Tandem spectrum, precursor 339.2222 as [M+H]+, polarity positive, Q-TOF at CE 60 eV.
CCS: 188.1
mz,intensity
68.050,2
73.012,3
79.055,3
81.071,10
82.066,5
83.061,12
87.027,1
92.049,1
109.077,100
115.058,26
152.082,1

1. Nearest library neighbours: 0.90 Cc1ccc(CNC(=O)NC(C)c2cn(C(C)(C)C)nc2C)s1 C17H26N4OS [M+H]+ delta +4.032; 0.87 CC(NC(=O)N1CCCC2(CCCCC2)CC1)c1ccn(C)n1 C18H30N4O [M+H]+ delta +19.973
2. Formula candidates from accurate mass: C17H36ClO2P (+2.3 ppm), C17H30N4OS (+2.6 ppm), C22H27FN2 (-2.7 ppm), C19H31ClN2O (+7.2 ppm), C10H27FN10S (+7.2 ppm); 22 CHNOPSFCl formulas within 10 ppm
3. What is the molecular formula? C17H30N4OS
4. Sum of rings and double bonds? 5
5. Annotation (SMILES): Cc1nn(C(C)(C)C)cc1C(C)NC(=O)NCC1(C)CCCS1
